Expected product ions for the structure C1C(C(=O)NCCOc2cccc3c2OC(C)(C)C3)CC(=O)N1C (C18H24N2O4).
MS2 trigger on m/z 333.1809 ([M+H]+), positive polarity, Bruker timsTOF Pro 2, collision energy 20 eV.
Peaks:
{"peak_mz": [333.181,169.098,126.056,290.140,208.134],
 "rel": [100,76,56,24,3],
 "assignment": ["C18H25N2O4+","C8H13N2O2+","C6H8NO2+","C16H20NO4+","C12H18NO2+"]}
CCS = 174.7
